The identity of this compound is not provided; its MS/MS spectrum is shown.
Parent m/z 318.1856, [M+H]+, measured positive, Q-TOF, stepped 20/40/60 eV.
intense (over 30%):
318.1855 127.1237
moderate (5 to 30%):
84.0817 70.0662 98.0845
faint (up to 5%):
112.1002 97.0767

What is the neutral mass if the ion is [M+H]+? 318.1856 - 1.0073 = 317.1783 Da.
Mass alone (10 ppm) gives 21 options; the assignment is C14H27N3O3S, error +3.2 ppm, RDBE 3.
The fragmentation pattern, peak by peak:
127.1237 C7H15N2+, loss of C7H13NO3S
112.1002 C6H12N2+, loss of C8H16NO3S
98.0845 C5H10N2+, loss of C9H18NO3S
84.0817 C5H10N+, loss of C9H18N2O3S
70.0662 C4H8N+, loss of C10H20N2O3S
These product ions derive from CC(C(=O)NCC1CCCCS1(=O)=O)N1CCN(C)CC1, molecular formula C14H27N3O3S.
